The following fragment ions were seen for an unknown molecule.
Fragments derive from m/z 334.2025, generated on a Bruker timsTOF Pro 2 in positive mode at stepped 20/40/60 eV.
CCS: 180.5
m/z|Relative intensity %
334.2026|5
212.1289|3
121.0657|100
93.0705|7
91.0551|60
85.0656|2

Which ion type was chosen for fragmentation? [M+H]+. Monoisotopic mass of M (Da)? 333.1940. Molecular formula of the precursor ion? C19H28NO4+. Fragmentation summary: 212.1289 C11H18NO3+; 121.0657 C8H9O+; 93.0705 C7H9+; 91.0551 C7H7+. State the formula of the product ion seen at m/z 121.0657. C8H9O+. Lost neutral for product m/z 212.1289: C8H10O. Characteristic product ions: 91.0551 = benzyl/tropylium. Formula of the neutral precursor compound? C19H27NO4. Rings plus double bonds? 7. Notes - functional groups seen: amide, methoxy, benzene ring, piperidine. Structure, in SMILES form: COc1ccccc1COC1CCN(C(=O)C2OCCC2C)CC1. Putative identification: 4-[(2-methoxyphenyl)methoxy]-1-[(2S,3R)-3-methyloxolane-2-carbonyl]piperidine.
